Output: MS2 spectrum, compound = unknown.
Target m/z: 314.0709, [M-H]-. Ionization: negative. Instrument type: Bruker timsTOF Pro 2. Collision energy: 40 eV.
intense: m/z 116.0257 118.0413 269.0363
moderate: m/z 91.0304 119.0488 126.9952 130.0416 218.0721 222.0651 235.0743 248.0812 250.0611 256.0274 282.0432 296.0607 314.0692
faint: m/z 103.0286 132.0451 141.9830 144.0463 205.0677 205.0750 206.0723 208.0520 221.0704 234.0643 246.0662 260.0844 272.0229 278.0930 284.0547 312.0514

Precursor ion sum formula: C16H13ClN3O2-
Give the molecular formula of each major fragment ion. 296.0607 C16H11ClN3O-, 282.0432 C15H9ClN3O-, 256.0274 C13H7ClN3O-, 248.0812 C15H10N3O-, 126.9952 C6H4ClO-, 118.0413 C6H4N3-, 116.0257 C6H2N3-, 91.0304 C5H3N2-
Fragment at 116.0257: C6H2N3-
Neutral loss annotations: H2O (water) to 296.0607
Based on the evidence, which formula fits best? C16H14ClN3O2
Proposed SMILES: N#Cc1ccc(NCc2cc(Cl)c3c(c2)OCCCO3)nc1
